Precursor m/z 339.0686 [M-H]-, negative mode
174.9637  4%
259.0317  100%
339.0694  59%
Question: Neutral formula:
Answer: C14H17ClN4O2S
Question: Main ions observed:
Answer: 259.0317 C10H12ClN2O2S-, 174.9637 C6H4ClO2S-
Question: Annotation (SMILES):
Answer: O=S(=O)(c1cccc(Cl)c1)N1CCN(Cc2cnc[nH]2)CC1
Question: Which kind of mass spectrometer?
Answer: Bruker timsTOF Pro 2
Question: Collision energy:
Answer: 20 eV
Question: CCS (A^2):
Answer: 168.7
